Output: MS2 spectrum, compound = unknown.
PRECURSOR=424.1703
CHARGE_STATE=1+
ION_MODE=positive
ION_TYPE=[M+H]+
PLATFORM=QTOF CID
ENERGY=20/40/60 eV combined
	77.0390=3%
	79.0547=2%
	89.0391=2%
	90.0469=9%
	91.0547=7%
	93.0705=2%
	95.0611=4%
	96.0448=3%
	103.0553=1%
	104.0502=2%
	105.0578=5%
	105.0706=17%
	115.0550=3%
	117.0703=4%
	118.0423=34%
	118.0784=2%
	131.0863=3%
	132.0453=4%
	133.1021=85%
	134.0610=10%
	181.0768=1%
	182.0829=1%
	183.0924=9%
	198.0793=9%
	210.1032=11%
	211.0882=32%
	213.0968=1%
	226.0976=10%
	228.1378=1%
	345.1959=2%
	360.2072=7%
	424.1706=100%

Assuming [M+H]+, what neutral mass results? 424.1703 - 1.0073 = 423.1630 Da.
Of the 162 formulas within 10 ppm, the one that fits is C23H25N3O3S (+3.2 ppm, RDBE 13).
Product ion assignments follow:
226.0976 C13H12N3O+, loss of C10H14O2S
211.0882 C13H11N2O+, loss of C10H15NO2S
210.1032 C13H12N3+, loss of C10H14O3S
198.0793 C12H10N2O+, loss of C11H16NO2S
183.0924 C12H11N2+, loss of C11H15NO3S
134.0610 C8H8NO+, loss of C15H18N2O2S
133.1021 C10H13+, loss of C13H13N3O3S
91.0547 C7H7+, loss of C16H19N3O3S; benzyl/tropylium
90.0469 C7H6+, loss of C16H20N3O3S
Fragment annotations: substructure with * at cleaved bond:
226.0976 *NCc1ccc(C(=O)Nc2cccnc2)cc1
211.0882 *Cc1ccc(C(=O)Nc2cccnc2)cc1
198.0793 *c1ccc(C(=O)Nc2cccnc2)cc1
133.1021 *c1c(C)c(C)cc(C)c1C
Answer: C23H25N3O3S, Cc1cc(C)c(C)c(S(=O)(=O)NCc2ccc(C(=O)Nc3cccnc3)cc2)c1C
